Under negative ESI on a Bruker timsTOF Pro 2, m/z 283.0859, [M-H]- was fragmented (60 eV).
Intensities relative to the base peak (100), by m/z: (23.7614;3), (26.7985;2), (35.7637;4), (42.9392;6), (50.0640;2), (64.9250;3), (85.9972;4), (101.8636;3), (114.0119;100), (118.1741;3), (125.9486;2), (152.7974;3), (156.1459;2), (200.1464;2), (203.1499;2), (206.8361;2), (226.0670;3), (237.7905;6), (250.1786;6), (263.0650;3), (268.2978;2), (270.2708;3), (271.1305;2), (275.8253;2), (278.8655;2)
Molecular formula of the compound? C13H17ClN2O3. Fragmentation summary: 114.0119 C5H5ClN-. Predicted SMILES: Cn1cc(Cl)cc1C(=O)NC1CCC(C(=O)O)CC1.
